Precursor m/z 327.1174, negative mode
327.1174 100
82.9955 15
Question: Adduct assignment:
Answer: [M-H]-
Question: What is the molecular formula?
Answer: C18H20N2O2S
Question: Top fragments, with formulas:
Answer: 82.9955 C4H3S-
Question: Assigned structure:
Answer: CC1CCN(C(=O)c2cccc(NC(=O)c3cccs3)c2)CC1
Question: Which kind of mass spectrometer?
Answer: Orbitrap ID-X
Question: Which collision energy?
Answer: NCE 20%
